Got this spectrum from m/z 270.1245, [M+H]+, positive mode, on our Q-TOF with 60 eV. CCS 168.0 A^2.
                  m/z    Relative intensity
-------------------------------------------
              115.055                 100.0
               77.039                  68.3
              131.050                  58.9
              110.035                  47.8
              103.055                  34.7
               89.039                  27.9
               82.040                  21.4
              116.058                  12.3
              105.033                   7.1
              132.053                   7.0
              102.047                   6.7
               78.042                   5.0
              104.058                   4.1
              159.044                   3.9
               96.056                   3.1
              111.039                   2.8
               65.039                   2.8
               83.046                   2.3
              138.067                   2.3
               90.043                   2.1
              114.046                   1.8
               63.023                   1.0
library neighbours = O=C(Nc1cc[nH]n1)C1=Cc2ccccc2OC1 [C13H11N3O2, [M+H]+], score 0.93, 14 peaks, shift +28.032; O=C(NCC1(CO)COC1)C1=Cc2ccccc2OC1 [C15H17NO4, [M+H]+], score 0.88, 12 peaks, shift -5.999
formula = C15H15N3O2
precursor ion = C15H16N3O2+
smiles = CCn1nccc1NC(=O)C1=Cc2ccccc2OC1
